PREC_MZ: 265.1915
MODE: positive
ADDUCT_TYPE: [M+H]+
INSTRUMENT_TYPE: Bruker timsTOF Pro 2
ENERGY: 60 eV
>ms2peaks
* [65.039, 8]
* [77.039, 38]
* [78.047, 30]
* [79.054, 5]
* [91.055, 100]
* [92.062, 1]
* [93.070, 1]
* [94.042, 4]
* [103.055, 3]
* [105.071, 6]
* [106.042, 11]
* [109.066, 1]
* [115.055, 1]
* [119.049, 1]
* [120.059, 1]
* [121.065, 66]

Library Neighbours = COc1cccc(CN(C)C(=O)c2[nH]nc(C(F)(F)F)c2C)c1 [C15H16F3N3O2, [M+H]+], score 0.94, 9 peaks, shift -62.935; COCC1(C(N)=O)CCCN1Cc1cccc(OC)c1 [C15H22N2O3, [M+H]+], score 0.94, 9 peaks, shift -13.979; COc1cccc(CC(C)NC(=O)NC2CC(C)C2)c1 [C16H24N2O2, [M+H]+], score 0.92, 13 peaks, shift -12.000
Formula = C15H24N2O2
Smiles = COc1cccc(CC(C)(C)NC(=O)CN(C)C)c1
